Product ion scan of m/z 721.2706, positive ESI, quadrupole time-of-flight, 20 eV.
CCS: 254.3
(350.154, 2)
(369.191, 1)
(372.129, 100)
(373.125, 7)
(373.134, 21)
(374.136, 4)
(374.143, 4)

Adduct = [2M+Na]+
Formula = C18H18F3N3O
Fragments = 372.129 C18H18F3N3NaO+
